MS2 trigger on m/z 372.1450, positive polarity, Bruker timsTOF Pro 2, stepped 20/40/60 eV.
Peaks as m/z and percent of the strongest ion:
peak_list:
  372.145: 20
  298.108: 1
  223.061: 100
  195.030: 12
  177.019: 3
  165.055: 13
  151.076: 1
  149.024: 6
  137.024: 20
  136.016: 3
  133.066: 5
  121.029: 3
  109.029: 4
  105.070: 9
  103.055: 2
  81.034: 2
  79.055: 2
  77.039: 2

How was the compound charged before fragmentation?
[M+H]+
Determine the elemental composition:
C20H21NO6
Structure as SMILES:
CCOc1cc(C(=O)NC2COc3ccccc3C2)ccc1OCC(=O)O
